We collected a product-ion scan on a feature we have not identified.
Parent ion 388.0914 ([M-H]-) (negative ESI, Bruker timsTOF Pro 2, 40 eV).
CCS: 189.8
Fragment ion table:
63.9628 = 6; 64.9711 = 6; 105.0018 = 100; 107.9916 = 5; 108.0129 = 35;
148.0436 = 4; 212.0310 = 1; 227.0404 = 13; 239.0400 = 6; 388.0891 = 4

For [M-H]- the neutral molecule weighs 388.0914 + 1.0073 = 389.0987.
The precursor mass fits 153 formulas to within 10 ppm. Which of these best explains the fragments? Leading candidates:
C13H22ClF2N3O4S -0.2 ppm, 100%
C12H22F2N3O5PS +0.2 ppm, 100%
C18H25Cl2NO2S +1.0 ppm, 100%
C11H18F3N5O5S +1.5 ppm, 100%
C17H19N5O2S2 +1.7 ppm, 100%
Result: C17H19N5O2S2 (+1.7 ppm, RDBE 11). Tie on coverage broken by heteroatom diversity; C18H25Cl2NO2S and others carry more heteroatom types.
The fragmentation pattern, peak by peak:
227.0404 C11H7N4S-, loss of C6H11NO2S
108.0129 C2H6NO2S-, loss of C15H12N4S
105.0018 C3H5O2S-, loss of C14H13N5S
64.9711 HO2S-, loss of C17H17N5S
63.9628 O2S-, loss of C17H18N5S
Candidate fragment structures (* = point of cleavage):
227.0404 *Nc1nc(-c2ccccn2)nc2sccc12
108.0129 *S(=O)(=O)N(C)C
105.0018 *C1(S(*)(=O)=O)CC1
Verdict: CN(C)S(=O)(=O)C1(CNc2nc(-c3ccccn3)nc3sccc23)CC1 (formula C17H19N5O2S2).
